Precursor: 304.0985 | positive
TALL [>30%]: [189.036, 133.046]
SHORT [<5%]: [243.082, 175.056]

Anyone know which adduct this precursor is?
[M+H]+
Formulas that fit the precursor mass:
C8H16ClF2N5O3 (+0.8 ppm), C16H14FNO4 (+1.8 ppm), C9H11F6N5 (-2.1 ppm), C9H23ClN3O2PS (-8.2 ppm); 52 CHNOPSFCl formulas within 10 ppm
What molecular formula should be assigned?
C16H14FNO4
Which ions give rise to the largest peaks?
189.036 C11H6FO2+; 133.046 C9H6F+
Groups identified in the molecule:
carboxylic acid; amide; benzene ring; furan; aryl fluoride
Propose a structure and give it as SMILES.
O=C(NCC1(C(=O)O)CC1)c1ccc(-c2ccc(F)cc2)o1
Substance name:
1-({[5-(4-fluorophenyl)furan-2-yl]formamido}methyl)cyclopropane-1-carboxylic acid
Instrument:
Bruker timsTOF Pro 2
Energy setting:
40 eV
CCS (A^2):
170.7
